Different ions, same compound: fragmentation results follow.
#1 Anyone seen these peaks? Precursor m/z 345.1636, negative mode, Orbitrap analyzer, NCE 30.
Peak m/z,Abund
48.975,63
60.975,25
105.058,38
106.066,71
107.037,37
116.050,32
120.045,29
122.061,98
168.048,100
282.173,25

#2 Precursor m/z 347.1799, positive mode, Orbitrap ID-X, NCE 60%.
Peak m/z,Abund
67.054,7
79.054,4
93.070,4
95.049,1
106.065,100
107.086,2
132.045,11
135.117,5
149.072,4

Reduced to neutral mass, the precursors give 346.1709 from 345.1636 as [M-H]-; 346.1726 from 347.1799 as [M+H]+.
{"formula": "C19H26N2O2S", "fragments": "from the [M-H]- precursor, 168.048 C8H10NOS-; 122.061 C7H8NO-; 106.066 C7H8N-; 105.058 C7H7N-; 48.975 HOS-", "smiles": "C[S+]([O-])Cc1ccccc1NC(=O)NC1CC2CC1C1CCCC21"}
